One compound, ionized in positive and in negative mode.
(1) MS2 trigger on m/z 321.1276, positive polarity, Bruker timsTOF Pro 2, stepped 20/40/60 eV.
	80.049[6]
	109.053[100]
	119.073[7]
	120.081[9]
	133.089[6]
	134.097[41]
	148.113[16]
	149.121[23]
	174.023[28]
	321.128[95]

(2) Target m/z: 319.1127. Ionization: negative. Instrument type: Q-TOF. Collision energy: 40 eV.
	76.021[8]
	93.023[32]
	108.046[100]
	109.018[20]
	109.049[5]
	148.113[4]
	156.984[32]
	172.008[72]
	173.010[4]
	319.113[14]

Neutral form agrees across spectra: 320.1203 from 321.1276 as [M+H]+, 320.1200 from 319.1127 as [M-H]-.
What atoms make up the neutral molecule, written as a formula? C16H20N2O3S. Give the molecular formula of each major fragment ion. from the [M+H]+ precursor, 174.023 C6H8NO3S+, 149.121 C10H15N+, 148.113 C10H14N+, 134.097 C9H12N+, 109.053 C6H7NO+. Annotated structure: c1cc(C)c(NS(=O)(=O)c2ccc(OC)nc2)c(C(C)C)c1.
